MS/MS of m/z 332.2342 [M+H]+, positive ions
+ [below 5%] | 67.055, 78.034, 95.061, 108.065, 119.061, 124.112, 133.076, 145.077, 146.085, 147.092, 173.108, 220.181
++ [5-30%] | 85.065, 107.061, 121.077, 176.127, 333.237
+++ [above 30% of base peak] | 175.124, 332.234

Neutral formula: C19H29N3O2. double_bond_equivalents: 7. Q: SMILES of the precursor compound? CCN(CC1CCN(c2ccccn2)CC1)C(=O)C1CCOCC1. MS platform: Bruker timsTOF Pro 2. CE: 20/40/60 eV combined. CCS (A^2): 181.1.
